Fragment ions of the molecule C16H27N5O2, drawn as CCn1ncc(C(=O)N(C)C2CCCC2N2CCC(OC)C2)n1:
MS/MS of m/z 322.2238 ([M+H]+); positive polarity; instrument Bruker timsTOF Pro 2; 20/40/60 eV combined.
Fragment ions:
strong (>30%): 124.0514 221.1404
medium (5-30%): 96.0199 155.0937 322.2242
weak (<5%): 67.0548 69.0087
